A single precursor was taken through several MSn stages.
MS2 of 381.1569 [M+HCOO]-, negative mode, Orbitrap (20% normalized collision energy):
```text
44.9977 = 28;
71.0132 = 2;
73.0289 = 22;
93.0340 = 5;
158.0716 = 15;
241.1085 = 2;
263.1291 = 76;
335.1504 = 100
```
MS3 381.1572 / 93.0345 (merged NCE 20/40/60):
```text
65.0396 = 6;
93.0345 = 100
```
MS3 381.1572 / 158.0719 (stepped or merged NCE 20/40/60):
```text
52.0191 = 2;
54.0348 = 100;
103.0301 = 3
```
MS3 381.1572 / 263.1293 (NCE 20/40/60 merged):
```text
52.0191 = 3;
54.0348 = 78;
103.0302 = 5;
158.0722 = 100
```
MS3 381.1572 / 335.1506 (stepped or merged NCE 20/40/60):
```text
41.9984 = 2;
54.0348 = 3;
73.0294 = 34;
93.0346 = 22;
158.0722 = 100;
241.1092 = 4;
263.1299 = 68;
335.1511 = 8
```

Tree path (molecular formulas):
C20H21N4O4-, minus C14H16N4O3 gives C6H5O-
C20H21N4O4-, minus C11H13NO4 gives C9H8N3-
C20H21N4O4-, minus CH2O2 gives C19H19N4O2-
{"formula": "C19H20N4O2", "smiles": "O=C(NCc1cc(-c2ccncc2)nn1C)C(C)Oc1ccccc1"}
